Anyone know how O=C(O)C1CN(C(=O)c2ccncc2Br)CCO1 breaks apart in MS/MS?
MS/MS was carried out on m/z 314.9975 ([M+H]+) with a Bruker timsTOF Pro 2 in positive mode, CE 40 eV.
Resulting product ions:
strong (>30%): 157.961 287.003
medium (5-30%): 187.972 314.998 156.953 183.940 182.956 179.082 230.006 161.072 185.956
weak (<5%): 155.945
Collision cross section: 158.7
